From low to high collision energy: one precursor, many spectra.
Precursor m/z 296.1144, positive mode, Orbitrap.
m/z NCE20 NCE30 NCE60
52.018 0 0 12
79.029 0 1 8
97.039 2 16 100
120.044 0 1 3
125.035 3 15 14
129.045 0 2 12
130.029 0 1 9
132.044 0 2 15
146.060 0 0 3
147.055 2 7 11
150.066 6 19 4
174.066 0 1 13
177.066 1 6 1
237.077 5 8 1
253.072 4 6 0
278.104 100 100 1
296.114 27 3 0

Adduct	[M+H]+
Fragments	278.104 C15H12N5O+; 174.066 C9H8N3O+; 150.066 C7H8N3O+; 147.055 C8H7N2O+; 129.045 C8H5N2+; 52.018 C3H2N+
Formula	C15H13N5O2
Smiles	CN(Cc1nc(=O)c2ccccc2[nH]1)C(=O)c1cnccn1
